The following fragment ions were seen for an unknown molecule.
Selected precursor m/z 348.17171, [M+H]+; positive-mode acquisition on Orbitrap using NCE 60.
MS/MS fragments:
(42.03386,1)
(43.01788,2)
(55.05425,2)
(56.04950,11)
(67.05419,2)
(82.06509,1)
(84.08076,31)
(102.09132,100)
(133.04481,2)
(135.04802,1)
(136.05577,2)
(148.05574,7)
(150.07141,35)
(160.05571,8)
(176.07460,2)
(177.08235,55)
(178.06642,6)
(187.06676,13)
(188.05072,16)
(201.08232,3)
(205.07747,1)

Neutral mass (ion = [M+H]+): 348.17171 - 1.0073 = 347.1644 Da.
Formula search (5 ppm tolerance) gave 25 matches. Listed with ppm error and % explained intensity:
C18H22FN3O3 -0.2 ppm, 100%
C11H22FN9OS -2.2 ppm, 86%
C12H23FN7O2P +2.7 ppm, 86%
C11H19F2N9O2 +4.2 ppm, 87%
The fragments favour C18H22FN3O3 (-0.2 ppm; RDBE 9).
Fragment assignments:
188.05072 C11H7FNO+, loss of C7H16N2O2
187.06676 C11H8FN2+, loss of C7H15NO3
177.08235 C10H10FN2+, loss of C8H13NO3
160.05571 C10H7FN+, loss of C8H16N2O3
150.07141 C9H9FN+, loss of C9H14N2O3
148.05574 C9H7FN+, loss of C9H16N2O3
102.09132 C5H12NO+, loss of C13H11FN2O2
84.08076 C5H10N+, loss of C13H13FN2O3
56.04950 C3H6N+, loss of C15H17FN2O3
Final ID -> CC(=O)NC(Cc1c[nH]c2cc(F)ccc12)C(=O)N1CCC(CO)C1 | C18H22FN3O3
